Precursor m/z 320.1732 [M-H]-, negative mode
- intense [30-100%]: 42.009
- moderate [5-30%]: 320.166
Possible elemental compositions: C15H23N5O3 (+1.2 ppm), C12H24FN5O4 (-2.4 ppm), C10H24ClN9O (+3.9 ppm); 8 CHNOPSFCl formulas within 5 ppm. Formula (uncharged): C15H23N5O3. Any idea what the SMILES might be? CCCCn1nnnc1NCc1ccc(OC)c(OC)c1OC. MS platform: Orbitrap ID-X. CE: NCE 20.
